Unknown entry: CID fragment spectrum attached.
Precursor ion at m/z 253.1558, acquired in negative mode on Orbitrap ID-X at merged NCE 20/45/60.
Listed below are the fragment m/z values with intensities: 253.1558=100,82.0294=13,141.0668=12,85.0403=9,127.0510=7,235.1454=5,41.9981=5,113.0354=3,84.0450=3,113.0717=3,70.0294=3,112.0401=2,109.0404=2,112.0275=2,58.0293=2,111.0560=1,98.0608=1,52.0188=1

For [M-H]- the neutral molecule weighs 253.1558 + 1.0073 = 254.1631.
How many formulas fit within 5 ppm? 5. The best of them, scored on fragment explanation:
C13H22N2O3 +0.1 ppm, 100%
C7H23N6O2P +4.2 ppm, 36%
C10H23FN2O4 -4.4 ppm, 9%
Most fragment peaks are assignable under C13H22N2O3, so it is kept (+0.1 ppm, RDBE 4).
Fragment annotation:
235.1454 C13H19N2O2-, loss of water (H2O)
141.0668 C6H9N2O2-, loss of C7H12O
127.0510 C5H7N2O2-, loss of C8H14O
85.0403 C3H5N2O-, loss of C10H16O2
82.0294 C4H4NO-, loss of C9H17NO2
Substructures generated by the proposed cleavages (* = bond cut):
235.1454 *C1(CNC(=O)C2CCC(=O)N2)CCCC(C)C1
141.0668 *CNC(=O)C1CCC(=O)N1
127.0510 *NC(=O)C1CCC(=O)N1
82.0294 *C1CCC(=O)N1
The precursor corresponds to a C13H22N2O3 species with structure CC1CCCC(O)(CNC(=O)C2CCC(=O)N2)C1.
